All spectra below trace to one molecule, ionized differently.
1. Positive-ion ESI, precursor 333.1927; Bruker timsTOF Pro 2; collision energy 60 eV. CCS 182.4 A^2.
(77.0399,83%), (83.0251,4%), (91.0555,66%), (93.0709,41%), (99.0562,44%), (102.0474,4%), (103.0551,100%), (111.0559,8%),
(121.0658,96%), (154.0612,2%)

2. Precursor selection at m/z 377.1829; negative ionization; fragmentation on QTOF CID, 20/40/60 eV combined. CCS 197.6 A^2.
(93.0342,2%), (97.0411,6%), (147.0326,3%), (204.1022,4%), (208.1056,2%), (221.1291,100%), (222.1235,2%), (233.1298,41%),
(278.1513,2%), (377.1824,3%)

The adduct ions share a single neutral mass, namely 332.1854 from 333.1927 as [M+H]+; 332.1847 from 377.1829 as [M+HCOO]-.
Question: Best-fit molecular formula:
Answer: C17H24N4O3
Question: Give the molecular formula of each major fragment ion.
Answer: from the [M+H]+ precursor, 121.0658 C8H9O+; 103.0551 C8H7+; 99.0562 C4H7N2O+; 91.0555 C7H7+; 77.0399 C6H5+
Question: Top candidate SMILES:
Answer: Cc1noc(CCNC(=O)NC(C)c2cccc(OC(C)C)c2)n1
